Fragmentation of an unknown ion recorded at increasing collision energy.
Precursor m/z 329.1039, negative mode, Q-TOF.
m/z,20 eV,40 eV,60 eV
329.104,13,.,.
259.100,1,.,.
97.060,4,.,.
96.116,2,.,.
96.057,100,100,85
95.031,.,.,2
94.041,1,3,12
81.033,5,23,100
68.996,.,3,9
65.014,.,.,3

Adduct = [M-H]-
Formula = C14H14F4N4O
Smiles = N(C(=O)Nc1ccnn1C)C(C)(c1ccc(F)cc1)C(F)(F)F
